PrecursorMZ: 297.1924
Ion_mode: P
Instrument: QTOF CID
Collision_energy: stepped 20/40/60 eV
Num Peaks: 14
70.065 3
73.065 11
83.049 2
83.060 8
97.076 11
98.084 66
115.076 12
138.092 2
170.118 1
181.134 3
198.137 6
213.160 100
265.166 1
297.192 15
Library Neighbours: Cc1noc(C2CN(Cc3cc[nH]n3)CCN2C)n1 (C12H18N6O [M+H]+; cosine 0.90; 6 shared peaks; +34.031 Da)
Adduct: [M+H]+
Candidate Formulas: C14H24N4O3 (+1.0 ppm), C11H25FN4O4 (-2.9 ppm), C8H25N8O2P (+4.4 ppm), C13H28O7 (+5.5 ppm); 12 CHNOPSFCl formulas within 10 ppm
Formula: C14H24N4O3
Fragments: 213.160 C11H21N2O2+; 115.076 C6H11O2+; 98.084 C5H10N2+; 97.076 C5H9N2+; 73.065 C4H9O+
Smiles: COC(=O)CC(C)CN1CCN(C)C(c2nc(C)no2)C1
Name: methyl 3-methyl-4-[4-methyl-3-(3-methyl-1,2,4-oxadiazol-5-yl)piperazin-1-yl]butanoate
